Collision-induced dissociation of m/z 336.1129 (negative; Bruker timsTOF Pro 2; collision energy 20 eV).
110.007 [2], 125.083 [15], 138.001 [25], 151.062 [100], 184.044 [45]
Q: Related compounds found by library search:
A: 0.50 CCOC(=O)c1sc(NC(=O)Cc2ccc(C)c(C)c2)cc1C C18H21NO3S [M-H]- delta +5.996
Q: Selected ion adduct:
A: [M-H]-
Q: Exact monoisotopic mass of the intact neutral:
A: 337.1209
Q: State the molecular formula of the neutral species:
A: C14H19N5O3S
Q: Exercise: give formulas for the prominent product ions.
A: 184.044 C8H10NO2S-, 151.062 C6H7N4O-, 138.001 C6H4NOS-
Q: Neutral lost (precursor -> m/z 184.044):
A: C6H8N4O
Q: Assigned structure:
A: CCOC(=O)c1sc(NC(=O)NCCCc2nc[nH]n2)cc1C
